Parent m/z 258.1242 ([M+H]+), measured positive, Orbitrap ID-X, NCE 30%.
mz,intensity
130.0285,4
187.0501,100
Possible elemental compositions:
C6H17ClFN7O (+0.8 ppm), C14H15N3O2 (+1.9 ppm), C11H16FN3O3 (-2.5 ppm), C11H19ClF3N (+4.3 ppm), C12H20NO3P (-4.5 ppm); 8 CHNOPSFCl formulas within 5 ppm
Molecular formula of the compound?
C14H15N3O2
Candidate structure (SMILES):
Cc1nnc(-c2ccccc2C(=O)N2CCCC2)o1
